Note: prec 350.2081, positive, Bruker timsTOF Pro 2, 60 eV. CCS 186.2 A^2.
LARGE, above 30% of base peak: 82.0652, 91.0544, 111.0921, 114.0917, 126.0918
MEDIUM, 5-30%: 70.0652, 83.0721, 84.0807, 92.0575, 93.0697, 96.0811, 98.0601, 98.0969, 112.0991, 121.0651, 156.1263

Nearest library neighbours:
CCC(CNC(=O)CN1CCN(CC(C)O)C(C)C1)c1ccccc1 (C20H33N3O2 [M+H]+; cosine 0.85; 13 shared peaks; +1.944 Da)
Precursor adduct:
[M+H]+
Monoisotopic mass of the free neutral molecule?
349.2002
Give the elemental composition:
C18H27N3O4
Annotate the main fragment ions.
126.0918 C7H12NO+, 121.0651 C8H9O+, 114.0917 C6H12NO+, 111.0921 C6H11N2+, 98.0601 C5H8NO+, 96.0811 C6H10N+, 91.0544 C7H7+, 82.0652 C5H8N+
Neutral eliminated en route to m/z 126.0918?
C11H16N2O3
What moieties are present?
amide; methoxy; tertiary amine; benzene ring; pyrrolidine
Compound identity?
2-(methoxymethyl)-1-({[(2-methoxyphenyl)methyl]carbamoyl}methyl)-N-methylpyrrolidine-2-carboxamide
What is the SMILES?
O=C(CN1CCCC1(COC)C(=O)NC)NCc1ccccc1OC
